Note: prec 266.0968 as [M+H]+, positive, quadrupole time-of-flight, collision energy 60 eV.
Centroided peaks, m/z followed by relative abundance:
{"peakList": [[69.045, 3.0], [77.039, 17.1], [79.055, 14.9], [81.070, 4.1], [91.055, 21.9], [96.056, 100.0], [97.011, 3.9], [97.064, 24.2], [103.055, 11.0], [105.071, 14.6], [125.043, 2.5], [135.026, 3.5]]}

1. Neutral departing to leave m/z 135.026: C4H9N3O2
2. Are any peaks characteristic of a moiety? 77.039 = phenyl
3. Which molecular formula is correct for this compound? C12H15N3O2S
4. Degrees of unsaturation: 7
5. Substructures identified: benzene ring
6. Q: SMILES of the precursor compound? Cc1ccc(S(=O)(=O)Cc2ncnn2C)cc1C
7. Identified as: 5-[(3,4-dimethylbenzenesulfonyl)methyl]-1-methyl-1H-1,2,4-triazole
